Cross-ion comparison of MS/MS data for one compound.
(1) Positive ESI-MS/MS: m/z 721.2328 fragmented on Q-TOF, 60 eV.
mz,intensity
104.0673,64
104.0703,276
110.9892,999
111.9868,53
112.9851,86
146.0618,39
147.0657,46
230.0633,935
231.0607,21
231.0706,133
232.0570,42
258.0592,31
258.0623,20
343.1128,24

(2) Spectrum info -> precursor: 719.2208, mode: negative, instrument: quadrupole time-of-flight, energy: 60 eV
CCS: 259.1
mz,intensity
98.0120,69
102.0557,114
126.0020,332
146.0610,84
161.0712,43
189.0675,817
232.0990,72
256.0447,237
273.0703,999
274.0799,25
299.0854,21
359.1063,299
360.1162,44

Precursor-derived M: 360.1128 from 721.2328 as [2M+H]+, 360.1140 from 719.2208 as [2M-H]-.
Q: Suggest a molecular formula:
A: C18H20N2O4S
Q: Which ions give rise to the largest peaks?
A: from the [2M-H]- precursor, 273.0703 C14H13N2O2S-; 256.0447 C14H10NO2S-; 189.0675 C10H9N2O2-; 126.0020 C5H4NOS-; 102.0557 C4H8NO2-
Q: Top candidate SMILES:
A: CC(CC(=O)O)NC(=O)C(Cc1ccccc1)NC(=O)c1cccs1
